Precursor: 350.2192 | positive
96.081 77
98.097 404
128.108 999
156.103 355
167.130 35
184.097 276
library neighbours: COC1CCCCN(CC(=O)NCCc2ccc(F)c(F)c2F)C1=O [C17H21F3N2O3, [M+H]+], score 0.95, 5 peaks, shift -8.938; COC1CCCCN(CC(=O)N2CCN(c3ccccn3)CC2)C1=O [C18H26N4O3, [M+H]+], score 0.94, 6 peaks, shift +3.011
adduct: [M+H]+
neutral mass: 349.2114
candidate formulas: C17H27N5O3 (+1.5 ppm), C14H28FN5O4 (-1.7 ppm), C12H28ClN9O (+4.0 ppm), C15H26F3N5O (+8.5 ppm), C17H32FNO3S (+9.3 ppm); 19 CHNOPSFCl formulas within 10 ppm
formula: C17H27N5O3
smiles: COC1CCCCN(CC(=O)N2CCN(c3cnn(C)c3)CC2)C1=O
instrument: Bruker timsTOF Pro 2
collision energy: 40 eV
ccs: 177.9
